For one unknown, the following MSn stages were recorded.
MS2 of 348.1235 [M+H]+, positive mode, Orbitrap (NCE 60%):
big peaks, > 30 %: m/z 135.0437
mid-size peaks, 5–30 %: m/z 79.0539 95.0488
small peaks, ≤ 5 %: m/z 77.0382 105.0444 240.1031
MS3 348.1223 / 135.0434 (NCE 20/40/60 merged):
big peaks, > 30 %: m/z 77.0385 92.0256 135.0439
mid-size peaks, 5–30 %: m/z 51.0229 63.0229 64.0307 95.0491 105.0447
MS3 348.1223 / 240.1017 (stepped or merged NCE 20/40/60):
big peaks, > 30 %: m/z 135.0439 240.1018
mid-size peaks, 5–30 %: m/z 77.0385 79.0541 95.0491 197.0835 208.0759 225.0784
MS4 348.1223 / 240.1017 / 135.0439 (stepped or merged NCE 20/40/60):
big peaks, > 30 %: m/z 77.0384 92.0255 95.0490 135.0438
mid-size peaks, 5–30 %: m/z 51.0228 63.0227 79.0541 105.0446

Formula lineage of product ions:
C21H18NO4+, minus C13H11NO2 gives C8H7O2+
C21H18NO4+, minus C6H4O2 gives C15H14NO2+, minus C7H7N gives C8H7O2+
1. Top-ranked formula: C21H17NO4
2. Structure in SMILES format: COc1ccccc1C(=O)Nc1ccc2c(c1)COc1ccccc1O2
